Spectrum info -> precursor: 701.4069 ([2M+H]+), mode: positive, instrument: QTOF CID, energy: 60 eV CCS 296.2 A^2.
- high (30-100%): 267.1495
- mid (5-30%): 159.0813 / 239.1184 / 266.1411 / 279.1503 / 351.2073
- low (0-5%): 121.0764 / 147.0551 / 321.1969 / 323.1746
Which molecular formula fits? C22H26N2O2. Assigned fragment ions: 351.2073 C22H27N2O2+; 267.1495 C17H19N2O+; 239.1184 C15H15N2O+. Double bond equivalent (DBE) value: 11. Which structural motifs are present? amide, aniline nitrogen, benzene ring. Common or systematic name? 4-cyclobutyl-N-{4-[(oxan-4-yl)amino]phenyl}benzamide. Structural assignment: O=C(Nc1ccc(NC2CCOCC2)cc1)c1ccc(C2CCC2)cc1.
